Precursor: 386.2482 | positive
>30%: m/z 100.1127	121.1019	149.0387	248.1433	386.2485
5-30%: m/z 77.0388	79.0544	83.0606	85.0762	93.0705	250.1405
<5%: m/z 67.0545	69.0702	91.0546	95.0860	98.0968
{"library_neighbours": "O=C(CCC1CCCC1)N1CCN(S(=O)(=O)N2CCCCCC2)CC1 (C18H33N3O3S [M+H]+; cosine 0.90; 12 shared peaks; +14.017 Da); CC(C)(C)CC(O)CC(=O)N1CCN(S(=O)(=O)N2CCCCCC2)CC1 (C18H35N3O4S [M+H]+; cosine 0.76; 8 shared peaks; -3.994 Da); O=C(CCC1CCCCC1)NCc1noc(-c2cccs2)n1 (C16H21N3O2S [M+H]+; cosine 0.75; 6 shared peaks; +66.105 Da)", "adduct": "[M+H]+", "formula": "C19H35N3O3S", "groups": "amide, sulfonamide, piperazine", "smiles": "O=C(CCC1CCCCC1)N1CCN(S(=O)(=O)N2CCCCCC2)CC1", "name": "1-[4-(azepane-1-sulfonyl)piperazin-1-yl]-3-cyclohexylpropan-1-one", "instrument": "Bruker timsTOF Pro 2", "collision_energy": "stepped 20/40/60 eV", "ccs": "198.3"}
